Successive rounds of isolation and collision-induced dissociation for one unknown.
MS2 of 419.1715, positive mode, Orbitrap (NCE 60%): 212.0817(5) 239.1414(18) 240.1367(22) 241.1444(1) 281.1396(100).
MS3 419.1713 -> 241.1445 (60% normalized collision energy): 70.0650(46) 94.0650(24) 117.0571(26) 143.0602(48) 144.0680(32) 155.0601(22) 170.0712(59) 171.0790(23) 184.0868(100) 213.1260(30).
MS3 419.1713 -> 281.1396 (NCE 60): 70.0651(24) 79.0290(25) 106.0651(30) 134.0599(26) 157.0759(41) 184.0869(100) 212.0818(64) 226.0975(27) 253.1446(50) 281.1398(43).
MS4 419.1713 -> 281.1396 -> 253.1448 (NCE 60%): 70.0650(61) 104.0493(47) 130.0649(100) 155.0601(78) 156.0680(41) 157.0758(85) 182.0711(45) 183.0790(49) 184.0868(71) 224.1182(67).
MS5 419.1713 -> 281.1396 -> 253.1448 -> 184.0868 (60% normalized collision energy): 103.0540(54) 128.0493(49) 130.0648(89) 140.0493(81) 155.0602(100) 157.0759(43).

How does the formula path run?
C23H23N4O4+ -(C9H6O4)-> C14H17N4+
C23H23N4O4+ -(C7H6O3)-> C16H17N4O+ -(CO)-> C15H17N4+ -(C4H7N)-> C11H10N3+
Question: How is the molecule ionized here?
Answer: [M+H]+
Question: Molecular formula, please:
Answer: C23H22N4O4
Question: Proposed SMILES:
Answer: c1(N2CCCC2)ccc(-c2ccc(NC(=O)COc3ccc4c(c3)OCO4)cc2)nn1
